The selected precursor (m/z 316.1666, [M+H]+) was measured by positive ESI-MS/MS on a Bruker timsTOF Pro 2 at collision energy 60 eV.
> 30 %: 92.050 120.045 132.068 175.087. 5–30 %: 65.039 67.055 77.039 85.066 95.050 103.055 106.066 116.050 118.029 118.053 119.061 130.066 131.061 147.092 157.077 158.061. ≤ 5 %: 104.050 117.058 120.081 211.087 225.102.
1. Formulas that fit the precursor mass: C9H23ClFN7O2 (+2.4 ppm), C17H21N3O3 (+3.3 ppm), C9H25N5O5S (+5.3 ppm); 33 CHNOPSFCl formulas within 10 ppm
2. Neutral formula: C17H21N3O3
3. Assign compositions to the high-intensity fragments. 175.087 C10H11N2O+; 120.045 C7H6NO+; 92.050 C6H6N+
4. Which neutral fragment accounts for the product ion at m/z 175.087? C7H11NO2
5. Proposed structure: Cc1cnc(-c2cccc(NC(=O)C3(CN)CCCOC3)c2)o1
6. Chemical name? 3-(aminomethyl)-N-[3-(5-methyl-1,3-oxazol-2-yl)phenyl]oxane-3-carboxamide
